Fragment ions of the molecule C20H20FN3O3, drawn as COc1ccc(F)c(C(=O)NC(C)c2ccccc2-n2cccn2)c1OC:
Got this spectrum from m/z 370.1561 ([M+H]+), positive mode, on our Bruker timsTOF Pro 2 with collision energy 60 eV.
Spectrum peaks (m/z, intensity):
77.039,11; 93.045,21;
103.054,42 <C8H7+>; 115.055,9 <C6H8FO+>;
117.067,15; 127.055,17;
128.053,21; 129.058,31 <C9H7N+>;
130.064,38 <C9H8N+>; 131.072,12;
139.019,29 <C7H4FO2+>; 140.027,37;
143.073,25; 144.081,68;
154.065,15 <C11H8N+>; 155.062,21;
156.069,100 <C10H8N2+>; 168.022,13;
171.092,57 <C11H11N2+>; 183.046,10 <C9H8FO3+>
Collision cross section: 185.2
